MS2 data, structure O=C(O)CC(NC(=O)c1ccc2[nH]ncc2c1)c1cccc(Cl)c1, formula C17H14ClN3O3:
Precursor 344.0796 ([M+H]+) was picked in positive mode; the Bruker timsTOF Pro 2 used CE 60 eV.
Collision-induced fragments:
166.0061		5 "C8H5ClNO+"
145.0414		62
141.0108		4
140.0269		3 "C7H7ClN+"
138.9951		3
138.0109		2 "C7H5ClN+"
137.0161		2 "C8H6Cl+"
119.0607		14 "C7H7N2+"
117.0453		100 "C7H5N2+"
113.0158		13 "C6H6Cl+"
111.0001		6 "C6H4Cl+"
103.0542		2 "C8H7+"
102.0469		4 "C8H6+"
92.0499		8
90.0344		46
77.0396		18 "C6H5+"
